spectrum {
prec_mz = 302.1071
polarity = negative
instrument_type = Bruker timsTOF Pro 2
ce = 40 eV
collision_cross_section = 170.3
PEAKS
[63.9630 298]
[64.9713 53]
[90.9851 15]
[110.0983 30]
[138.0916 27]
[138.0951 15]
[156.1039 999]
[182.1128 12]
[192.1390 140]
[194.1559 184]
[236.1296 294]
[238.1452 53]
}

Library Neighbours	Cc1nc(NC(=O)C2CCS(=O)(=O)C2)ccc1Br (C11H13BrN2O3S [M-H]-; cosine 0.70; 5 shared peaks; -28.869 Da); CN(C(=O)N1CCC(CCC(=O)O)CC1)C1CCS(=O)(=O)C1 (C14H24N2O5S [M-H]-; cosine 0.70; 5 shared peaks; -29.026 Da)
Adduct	[M-H]-
Neutral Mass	303.1140
Formula	C13H21NO5S
Fragments	236.1296 C13H18NO3-; 156.1039 C8H14NO2-; 63.9630 O2S-
Name	3-[1-(1,1-dioxo-1lambda6-thiolane-3-carbonyl)piperidin-2-yl]propanoic acid
Smiles	O=C(O)CCC1CCCCN1C(=O)C1CCS(=O)(=O)C1
